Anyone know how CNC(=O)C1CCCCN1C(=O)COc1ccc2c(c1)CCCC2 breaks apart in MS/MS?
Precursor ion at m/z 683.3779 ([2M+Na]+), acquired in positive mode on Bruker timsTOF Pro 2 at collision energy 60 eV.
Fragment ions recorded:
[353.1843 100]; [165.1005 14]; [163.0846 12]
Ion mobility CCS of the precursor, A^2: 259.4
